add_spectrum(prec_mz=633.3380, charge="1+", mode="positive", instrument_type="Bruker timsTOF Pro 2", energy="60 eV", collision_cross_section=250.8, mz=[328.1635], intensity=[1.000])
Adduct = [2M+Na]+
Formula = C16H23N3O3
Fragments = 328.1635 C16H23N3NaO3+
Rdbe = 7
